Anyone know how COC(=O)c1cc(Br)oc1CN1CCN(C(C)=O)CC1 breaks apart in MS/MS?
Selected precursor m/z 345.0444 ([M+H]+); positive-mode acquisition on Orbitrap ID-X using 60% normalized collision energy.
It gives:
Medium: 67.018 [C4H3O+], 128.933 [C4H2Br+], 216.950 [C7H6BrO3+]
Strong: 53.039 [C4H5+], 145.936 [C4H3BrO+], 156.928 [C5H2BrO+], 160.960 [C5H6BrO+], 188.955 [C6H6BrO2+]
